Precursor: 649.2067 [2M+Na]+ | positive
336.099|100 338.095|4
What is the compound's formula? C13H19N3O4S. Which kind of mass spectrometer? Bruker timsTOF Pro 2. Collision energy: stepped 20/40/60 eV. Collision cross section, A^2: 236.5.
